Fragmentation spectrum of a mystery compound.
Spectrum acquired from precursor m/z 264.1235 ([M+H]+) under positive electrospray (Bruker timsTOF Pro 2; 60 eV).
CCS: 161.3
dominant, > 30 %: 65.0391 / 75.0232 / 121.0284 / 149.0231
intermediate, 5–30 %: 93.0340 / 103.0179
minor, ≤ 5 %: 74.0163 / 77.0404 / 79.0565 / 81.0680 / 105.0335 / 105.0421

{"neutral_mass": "263.1158", "precursor_ion": "C14H18NO4+", "fragments": "149.0231 C8H5O3+; 121.0284 C7H5O2+; 103.0179 C7H3O+; 75.0232 C6H3+; 65.0391 C5H5+", "diagnostic_ions": "105.0335 = benzoyl, 77.0404 = phenyl", "formula": "C14H17NO4", "rdbe": "7", "groups": "carboxylic acid, amide, benzene ring", "smiles": "CC1(CNC(=O)c2ccc(C(=O)O)cc2)CCOC1"}
